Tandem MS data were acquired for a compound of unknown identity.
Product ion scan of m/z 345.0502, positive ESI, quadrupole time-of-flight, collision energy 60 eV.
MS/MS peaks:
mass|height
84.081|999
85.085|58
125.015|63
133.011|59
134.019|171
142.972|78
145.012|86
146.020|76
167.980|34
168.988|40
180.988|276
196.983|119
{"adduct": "[M+H]+", "formula": "C14H17ClN2O2S2", "name": "5-chloro-2-methyl-N-(piperidin-3-yl)-1-benzothiophene-3-sulfonamide", "smiles": "C1(NS(=O)(=O)c2c(C)sc3ccc(Cl)cc23)CCCNC1"}
